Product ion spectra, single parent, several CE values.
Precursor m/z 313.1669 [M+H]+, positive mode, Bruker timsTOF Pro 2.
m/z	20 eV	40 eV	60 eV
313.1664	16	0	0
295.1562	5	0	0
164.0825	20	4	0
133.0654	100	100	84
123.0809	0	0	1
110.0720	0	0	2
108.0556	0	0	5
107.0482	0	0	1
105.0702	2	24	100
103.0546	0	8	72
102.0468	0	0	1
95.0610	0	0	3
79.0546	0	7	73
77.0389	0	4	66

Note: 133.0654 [C9H9O+] is the top peak at low CE, replaced by 105.0702 [C8H9+] once the energy is high.
Question: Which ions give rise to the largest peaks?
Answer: 164.0825 C8H10N3O+; 133.0654 C9H9O+; 105.0702 C8H9+; 103.0546 C8H7+; 79.0546 C6H7+; 77.0389 C6H5+
Question: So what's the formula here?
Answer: C17H20N4O2
Question: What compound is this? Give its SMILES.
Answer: CCc1ccc(C(=O)NC2CCN(c3cnn(C)c3)C2=O)cc1
